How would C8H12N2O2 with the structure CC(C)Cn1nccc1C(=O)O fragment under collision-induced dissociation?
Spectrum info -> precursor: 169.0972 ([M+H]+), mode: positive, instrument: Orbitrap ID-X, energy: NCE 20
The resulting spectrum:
# STRONG
57.070 [C4H9+], 95.024 [C4H3N2O+], 113.034 [C4H5N2O2+]
# MEDIUM
169.097 [C8H13N2O2+]
